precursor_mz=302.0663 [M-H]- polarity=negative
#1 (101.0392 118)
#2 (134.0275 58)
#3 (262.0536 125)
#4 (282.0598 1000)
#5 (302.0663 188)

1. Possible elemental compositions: C10H14ClN5O4 (+0.5 ppm), C13H15F2NO3S (-1.6 ppm), C8H18FN3O4S2 (+4.3 ppm); 22 CHNOPSFCl formulas within 5 ppm
2. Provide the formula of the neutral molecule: C13H15F2NO3S
3. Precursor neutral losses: FH (hydrogen fluoride) to 282.0598
4. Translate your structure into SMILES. CC1(S(=O)(=O)NC(=O)C(F)(F)Cc2ccccc2)CC1
5. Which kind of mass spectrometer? Orbitrap ID-X
6. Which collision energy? 30% (normalized)
